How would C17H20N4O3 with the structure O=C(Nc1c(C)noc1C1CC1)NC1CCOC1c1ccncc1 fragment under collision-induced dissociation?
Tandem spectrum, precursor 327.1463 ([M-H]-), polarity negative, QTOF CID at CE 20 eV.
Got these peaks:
MAJOR (above 30% of base peak):
286.120 [C15H16N3O3-]	139.051 [C6H7N2O2-]
MODERATE (5-30%):
327.142	271.096	180.079 [C8H10N3O2-]	96.045 [C5H6NO-]
MINOR (below 5%):
215.082 [C12H11N2O2-]	179.082 [C9H11N2O2-]
Ion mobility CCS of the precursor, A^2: 190.8
